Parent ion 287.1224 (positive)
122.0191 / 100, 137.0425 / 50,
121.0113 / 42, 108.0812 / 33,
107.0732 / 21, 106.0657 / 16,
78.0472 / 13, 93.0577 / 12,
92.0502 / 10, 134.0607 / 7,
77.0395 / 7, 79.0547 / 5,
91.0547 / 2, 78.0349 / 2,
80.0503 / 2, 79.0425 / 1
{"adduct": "[M+H]+", "neutral_mass": "286.1140", "candidate_formulas": "C16H18N2OS (+4.0 ppm), C10H20F2N2O3S (-4.0 ppm), C8H22N4O3S2 (+6.3 ppm); 32 CHNOPSFCl formulas within 10 ppm", "formula": "C16H18N2OS", "fragments": "137.0425 C8H9S+, 122.0191 C7H6S+, 121.0113 C7H5S+", "diagnostic_ions": "77.0395 = phenyl", "smiles": "CSc1ccc(CNC(=O)Cc2ccncc2C)cc1", "instrument": "Bruker timsTOF Pro 2", "collision_energy": "60 eV", "ccs": "175.2"}
